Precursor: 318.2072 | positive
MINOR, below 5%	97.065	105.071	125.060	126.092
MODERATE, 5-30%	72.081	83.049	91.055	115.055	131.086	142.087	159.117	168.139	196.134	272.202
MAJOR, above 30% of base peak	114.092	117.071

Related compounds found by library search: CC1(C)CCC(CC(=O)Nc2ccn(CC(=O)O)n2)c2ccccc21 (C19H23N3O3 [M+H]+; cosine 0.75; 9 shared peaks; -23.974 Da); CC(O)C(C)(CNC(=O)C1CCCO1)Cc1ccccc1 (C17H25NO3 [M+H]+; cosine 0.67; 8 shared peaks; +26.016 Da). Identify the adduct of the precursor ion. [M+H]+. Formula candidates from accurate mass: C19H27NO3 (+2.6 ppm), C13H28N5O2P (+5.9 ppm), C14H27F4NO2 (+6.7 ppm); 12 CHNOPSFCl formulas within 10 ppm. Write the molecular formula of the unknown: C19H27NO3. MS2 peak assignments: 196.134 C11H18NO2+; 159.117 C12H15+; 142.087 C7H12NO2+; 117.071 C9H9+; 114.092 C6H12NO+; 91.055 C7H7+; 83.049 C5H7O+; 72.081 C4H10N+. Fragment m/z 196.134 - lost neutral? C8H10O. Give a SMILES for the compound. CC1(C)CC(c2ccccc2)N(C(=O)CC(C)(C)CC(=O)O)C1. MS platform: Bruker timsTOF Pro 2. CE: 40 eV. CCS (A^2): 175.2.
